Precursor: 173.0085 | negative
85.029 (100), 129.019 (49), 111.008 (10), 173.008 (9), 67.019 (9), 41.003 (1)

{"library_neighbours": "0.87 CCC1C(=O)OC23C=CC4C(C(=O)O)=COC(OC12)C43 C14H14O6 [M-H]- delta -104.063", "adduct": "[M-H]-", "candidate_formulas": "C4H8F2O3S (-2.6 ppm), C5HF3N4 (+2.6 ppm), C6H6O6 (-3.8 ppm), C7H7FO2S (+4.0 ppm)", "formula": "C6H6O6", "groups": "carboxylic acid", "name": "cis-Aconitic acid", "smiles": "O=C(O)C=C(CC(=O)O)C(=O)O", "reported_from": "Oryza sativa, Homo sapiens and others", "instrument": "Orbitrap ID-X, MSn scans merged into one pseudo-MS2", "collision_energy": "NCE 15/20/40/60 merged"}
